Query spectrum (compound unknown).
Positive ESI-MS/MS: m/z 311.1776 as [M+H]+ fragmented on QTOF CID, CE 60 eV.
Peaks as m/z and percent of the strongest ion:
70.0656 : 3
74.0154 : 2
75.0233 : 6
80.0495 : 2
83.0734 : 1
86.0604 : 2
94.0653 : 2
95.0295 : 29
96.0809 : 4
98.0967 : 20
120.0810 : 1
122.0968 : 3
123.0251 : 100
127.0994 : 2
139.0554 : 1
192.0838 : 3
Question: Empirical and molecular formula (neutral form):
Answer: C16H23FN2O3
Question: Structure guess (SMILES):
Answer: COCC(O)CN1CCC(NC(=O)c2ccccc2F)CC1
